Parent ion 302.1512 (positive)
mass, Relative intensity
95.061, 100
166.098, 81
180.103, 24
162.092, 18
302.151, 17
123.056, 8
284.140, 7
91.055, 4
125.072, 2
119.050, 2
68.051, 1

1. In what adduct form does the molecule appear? [M+H]+
2. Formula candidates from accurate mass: C9H25ClN5O2P (+1.6 ppm), C16H19N3O3 (+4.3 ppm), C11H25FNO5P (-5.0 ppm), C12H23F3NO2P (+6.9 ppm), C11H17F2N7O (-7.8 ppm); 29 CHNOPSFCl formulas within 10 ppm
3. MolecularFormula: C16H19N3O3
4. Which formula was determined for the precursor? C16H20N3O3+
5. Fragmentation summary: 180.103 C10H14NO2+; 166.098 C8H12N3O+; 95.061 C5H7N2+
6. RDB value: 9
7. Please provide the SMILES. Cn1cc(CC(=O)N2CCOc3ccccc3C2CO)cn1
8. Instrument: Bruker timsTOF Pro 2
9. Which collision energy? stepped 20/40/60 eV
